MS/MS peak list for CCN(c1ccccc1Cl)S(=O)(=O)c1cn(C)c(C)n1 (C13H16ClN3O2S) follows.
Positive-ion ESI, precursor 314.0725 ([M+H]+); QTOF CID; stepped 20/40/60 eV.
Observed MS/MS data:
strong (>30%): 140.0265 155.0500
medium (5-30%): 77.0388 156.0488 159.0226 314.0731
weak (<5%): 95.0605 154.0423
